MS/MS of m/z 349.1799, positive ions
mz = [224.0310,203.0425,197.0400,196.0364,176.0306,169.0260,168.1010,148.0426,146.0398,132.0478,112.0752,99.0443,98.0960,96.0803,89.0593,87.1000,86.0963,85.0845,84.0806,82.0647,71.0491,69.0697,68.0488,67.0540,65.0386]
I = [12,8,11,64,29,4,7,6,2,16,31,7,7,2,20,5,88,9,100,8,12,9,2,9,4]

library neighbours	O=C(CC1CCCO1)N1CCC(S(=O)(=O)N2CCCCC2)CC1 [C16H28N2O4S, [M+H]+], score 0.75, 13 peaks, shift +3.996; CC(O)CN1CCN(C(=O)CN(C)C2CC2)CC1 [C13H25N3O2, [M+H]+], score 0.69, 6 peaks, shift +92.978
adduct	[M+H]+
formula	C15H28N2O5S
fragments	132.0478 C5H10NOS+; 112.0752 C6H10NO+; 89.0593 C4H9O2+; 86.0963 C5H12N+; 84.0806 C5H10N+
smiles	COCC(C)(O)C(=O)N1CCC(S(=O)(=O)N2CCCCC2)CC1
instrument	Bruker timsTOF Pro 2
collision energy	60 eV
ccs	175.8
